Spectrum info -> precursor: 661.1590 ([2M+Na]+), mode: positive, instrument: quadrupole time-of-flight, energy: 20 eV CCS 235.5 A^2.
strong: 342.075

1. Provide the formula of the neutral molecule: C14H16F3NO2S
2. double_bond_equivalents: 6
